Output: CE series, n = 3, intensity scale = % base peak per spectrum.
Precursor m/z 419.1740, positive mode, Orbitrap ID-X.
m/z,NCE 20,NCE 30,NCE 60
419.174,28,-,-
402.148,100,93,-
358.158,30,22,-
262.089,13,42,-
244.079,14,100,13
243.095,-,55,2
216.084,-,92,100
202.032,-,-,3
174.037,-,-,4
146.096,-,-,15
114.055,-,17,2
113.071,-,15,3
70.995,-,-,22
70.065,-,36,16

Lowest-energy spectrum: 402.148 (C20H24N3O4S+) on top. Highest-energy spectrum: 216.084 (C13H14NS+) on top.
What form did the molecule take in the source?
[M+H]+
Determine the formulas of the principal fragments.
402.148 C20H24N3O4S+, 358.158 C19H24N3O2S+, 244.079 C14H14NOS+, 243.095 C14H15N2S+, 216.084 C13H14NS+, 114.055 C5H8NO2+, 113.071 C5H9N2O+, 70.065 C4H8N+
Suggest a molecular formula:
C20H26N4O4S
Compound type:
Amino acids, peptides, and analogues
Inferred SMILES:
CC(C)c1ccc(-c2nc(CC(=O)NC(CCCNC(N)=O)C(=O)O)cs2)cc1
